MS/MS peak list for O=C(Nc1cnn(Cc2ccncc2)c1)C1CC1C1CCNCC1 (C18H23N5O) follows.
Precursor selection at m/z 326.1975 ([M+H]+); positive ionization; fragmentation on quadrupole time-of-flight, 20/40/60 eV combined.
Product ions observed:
Faint [below 5%]: 79.054 81.070 82.065 84.044 95.086 96.081 124.112 | Moderate [5-30%]: 80.049 92.049 93.057 96.056 108.081 110.097 158.071 173.082 175.098 297.171 308.187 | Intense [above 30% of base peak]: 152.107 326.198
CCS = 174.8
